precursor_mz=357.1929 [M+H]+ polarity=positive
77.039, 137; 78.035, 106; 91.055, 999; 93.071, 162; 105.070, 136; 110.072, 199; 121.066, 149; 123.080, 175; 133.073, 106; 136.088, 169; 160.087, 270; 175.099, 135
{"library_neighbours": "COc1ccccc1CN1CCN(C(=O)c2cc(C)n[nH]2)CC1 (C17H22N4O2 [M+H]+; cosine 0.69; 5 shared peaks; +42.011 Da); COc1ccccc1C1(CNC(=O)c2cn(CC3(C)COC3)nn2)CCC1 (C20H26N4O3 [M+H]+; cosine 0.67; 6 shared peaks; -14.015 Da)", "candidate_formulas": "C19H24N4O3 (+2.2 ppm), C11H28N6O5S (+4.0 ppm), C13H26F2N4O5 (-4.2 ppm), C14H25ClN8O (+4.6 ppm), C24H24N2O (-9.1 ppm); 50 CHNOPSFCl formulas within 10 ppm", "formula": "C19H24N4O3", "diagnostic_ions": "77.039 = phenyl", "smiles": "c1cc(OCC(=O)N2CC(OC)CC2c2nc(C3CC3)n[nH]2)ccc1C", "instrument": "Bruker timsTOF Pro 2", "collision_energy": "60 eV", "ccs": "183.7"}
